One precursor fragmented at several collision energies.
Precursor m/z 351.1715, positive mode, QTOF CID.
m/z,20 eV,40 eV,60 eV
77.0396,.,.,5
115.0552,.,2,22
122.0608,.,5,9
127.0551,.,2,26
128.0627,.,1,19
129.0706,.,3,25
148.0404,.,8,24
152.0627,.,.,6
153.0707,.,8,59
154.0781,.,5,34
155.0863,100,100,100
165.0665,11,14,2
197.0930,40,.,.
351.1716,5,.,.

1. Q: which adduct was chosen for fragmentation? [M+H]+
2. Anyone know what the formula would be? C21H22N2O3
3. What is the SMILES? COC(=O)c1[nH]c(C)c(C(=O)NC(C)c2ccc3ccccc3c2)c1C
4. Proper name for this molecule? methyl 3,5-dimethyl-4-{[1-(naphthalen-2-yl)ethyl]carbamoyl}-1H-pyrrole-2-carboxylate
